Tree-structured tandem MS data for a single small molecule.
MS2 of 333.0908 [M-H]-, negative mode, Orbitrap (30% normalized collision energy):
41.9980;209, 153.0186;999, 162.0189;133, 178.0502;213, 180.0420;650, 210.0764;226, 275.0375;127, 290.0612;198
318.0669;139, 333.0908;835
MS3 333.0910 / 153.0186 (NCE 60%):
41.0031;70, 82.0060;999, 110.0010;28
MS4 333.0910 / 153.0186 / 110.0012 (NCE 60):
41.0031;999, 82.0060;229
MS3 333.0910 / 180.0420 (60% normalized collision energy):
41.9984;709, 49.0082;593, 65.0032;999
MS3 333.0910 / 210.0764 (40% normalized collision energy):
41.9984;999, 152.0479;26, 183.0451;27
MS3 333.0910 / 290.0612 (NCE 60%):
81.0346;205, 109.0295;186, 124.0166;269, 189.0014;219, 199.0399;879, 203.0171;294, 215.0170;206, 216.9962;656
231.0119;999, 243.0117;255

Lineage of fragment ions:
C16H17N2O4S-, minus C7H9N2S gives C9H8O4-
C16H17N2O4S-, minus C6H5NS gives C10H12NO4-
C16H17N2O4S-, minus CH3N2 gives C15H14O4S-
Candidate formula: C16H18N2O4S
Suggested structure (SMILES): COc1cc(C(=O)NN=Cc2ccsc2C)cc(OC)c1OC
